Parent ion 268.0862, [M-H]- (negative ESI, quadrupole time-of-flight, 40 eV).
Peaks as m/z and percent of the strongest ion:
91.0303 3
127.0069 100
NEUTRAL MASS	269.0931
FORMULA	C12H16ClN3O2
SMILES	CC1(CO)CCCN1C(=O)Nc1cncc(Cl)c1
